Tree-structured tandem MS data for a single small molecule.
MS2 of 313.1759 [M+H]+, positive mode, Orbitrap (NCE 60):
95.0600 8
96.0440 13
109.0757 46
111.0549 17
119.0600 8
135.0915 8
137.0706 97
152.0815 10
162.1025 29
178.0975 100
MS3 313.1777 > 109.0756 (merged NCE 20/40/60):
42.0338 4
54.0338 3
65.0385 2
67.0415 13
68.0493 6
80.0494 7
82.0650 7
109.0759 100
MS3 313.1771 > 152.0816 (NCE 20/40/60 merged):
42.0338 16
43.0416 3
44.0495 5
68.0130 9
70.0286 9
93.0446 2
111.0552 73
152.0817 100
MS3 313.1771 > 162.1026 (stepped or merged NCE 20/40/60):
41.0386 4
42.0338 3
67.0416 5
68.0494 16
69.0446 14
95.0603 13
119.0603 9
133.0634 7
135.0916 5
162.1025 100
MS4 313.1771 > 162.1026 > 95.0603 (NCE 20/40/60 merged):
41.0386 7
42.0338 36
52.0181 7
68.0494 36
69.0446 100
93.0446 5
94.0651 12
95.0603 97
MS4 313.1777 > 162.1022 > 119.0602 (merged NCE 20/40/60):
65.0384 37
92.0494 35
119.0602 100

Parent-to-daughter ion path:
C16H21N6O+ -(C9H11N3)-> C7H10N3O+
C16H21N6O+ -(C7H9N3O)-> C9H12N3+ -(C2H5N)-> C7H7N2+
formula: C16H20N6O
smiles: COc1cc(N2CCN(c3ccnc(C4CC4)n3)CC2)ncn1
